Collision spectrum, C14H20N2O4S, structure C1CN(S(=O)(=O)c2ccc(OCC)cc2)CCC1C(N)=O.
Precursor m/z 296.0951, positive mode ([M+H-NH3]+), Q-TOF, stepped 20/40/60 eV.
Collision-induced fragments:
65.039 5 C5H5+
77.039 23 C6H5+
81.034 3 C5H5O+
82.065 6 C5H8N+
91.054 17 C7H7+
92.025 4 C6H4O+
93.032 3 C6H5O+
109.029 20
121.065 33 C8H9O+
137.060 11
185.027 100 C8H9O3S+
187.023 6
214.054 11 C9H12NO3S+
268.099 17 C13H18NO3S+
296.097 7 C14H18NO4S+
